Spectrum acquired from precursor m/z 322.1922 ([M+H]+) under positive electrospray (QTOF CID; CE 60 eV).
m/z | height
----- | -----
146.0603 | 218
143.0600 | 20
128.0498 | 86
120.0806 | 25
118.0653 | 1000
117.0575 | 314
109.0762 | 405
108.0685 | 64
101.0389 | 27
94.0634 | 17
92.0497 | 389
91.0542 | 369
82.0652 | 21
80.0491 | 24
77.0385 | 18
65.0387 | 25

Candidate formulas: C20H23N3O (+2.5 ppm), C18H28NO2P (-2.6 ppm), C15H23F4N3 (+6.6 ppm), C13H28N3O4P (+9.9 ppm); 17 CHNOPSFCl formulas within 10 ppm. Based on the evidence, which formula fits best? C20H23N3O. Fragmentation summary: 118.0653 C8H8N+, 117.0575 C8H7N+, 109.0762 C6H9N2+, 92.0497 C6H6N+, 91.0542 C7H7+. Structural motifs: amide; aniline nitrogen; benzene ring; pyridine. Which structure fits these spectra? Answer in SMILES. c1ccc(C2CC2C(=O)Nc2cccc(NC3CCCC3)c2)cn1. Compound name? N-[3-(cyclopentylamino)phenyl]-2-(pyridin-3-yl)cyclopropane-1-carboxamide.
